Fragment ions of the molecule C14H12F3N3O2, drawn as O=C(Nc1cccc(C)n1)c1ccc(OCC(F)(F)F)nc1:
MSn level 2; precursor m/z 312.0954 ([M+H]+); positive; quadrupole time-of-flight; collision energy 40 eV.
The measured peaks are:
+++, >30%:
92.0500; 204.0275
++, 5-30%:
93.0216; 136.0376; 176.0328
+, <5%:
65.0392; 110.0605
